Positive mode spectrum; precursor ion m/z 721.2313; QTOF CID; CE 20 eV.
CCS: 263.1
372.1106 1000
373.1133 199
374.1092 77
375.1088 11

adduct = [2M+Na]+
formula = C15H19N5O3S
